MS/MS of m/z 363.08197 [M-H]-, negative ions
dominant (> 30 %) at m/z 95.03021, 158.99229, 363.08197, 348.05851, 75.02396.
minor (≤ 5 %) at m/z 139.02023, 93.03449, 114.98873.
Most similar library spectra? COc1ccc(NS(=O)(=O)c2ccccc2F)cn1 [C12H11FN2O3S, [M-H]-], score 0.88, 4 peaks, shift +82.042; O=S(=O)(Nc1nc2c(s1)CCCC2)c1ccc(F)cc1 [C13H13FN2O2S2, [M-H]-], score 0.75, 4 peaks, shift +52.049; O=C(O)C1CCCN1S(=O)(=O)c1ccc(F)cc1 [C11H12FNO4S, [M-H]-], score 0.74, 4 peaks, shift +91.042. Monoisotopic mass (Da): 364.0893. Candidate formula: C17H17FN2O4S. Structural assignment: COc1ccc(NS(=O)(=O)c2ccccc2F)cc1N1CCCC1=O. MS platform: Orbitrap ID-X, MSn scans merged into one pseudo-MS2. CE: NCE 20/30/40/60 merged.
